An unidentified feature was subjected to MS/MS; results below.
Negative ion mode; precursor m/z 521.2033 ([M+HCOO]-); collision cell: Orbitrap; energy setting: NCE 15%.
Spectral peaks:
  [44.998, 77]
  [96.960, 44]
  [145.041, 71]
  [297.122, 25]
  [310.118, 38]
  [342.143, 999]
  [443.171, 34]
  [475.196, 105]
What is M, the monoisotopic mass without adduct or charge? 476.2060
Precursor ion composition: C27H29N4O7-
Assigned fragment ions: 475.196 C26H27N4O5-, 443.171 C25H23N4O4-, 145.041 C8H5N2O-, 44.998 CHO2-
Fragment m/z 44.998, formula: CHO2-
Observed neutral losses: CH2O2 (formic acid from the adduct) to 475.196
Deduce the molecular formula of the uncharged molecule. C26H28N4O5
How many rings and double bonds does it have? 15
Any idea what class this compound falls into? Carboxylic acids and derivatives / Amino acids, peptides, and analogues
Q: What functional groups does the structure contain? ester, lactam, alcohol, methoxy, secondary amine, benzene ring, pyrimidine
Please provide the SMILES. COC(=O)C(CC1(O)c2ccccc2N2C(=O)C(CC(C)C)NC21)n1cnc2ccccc2c1=O
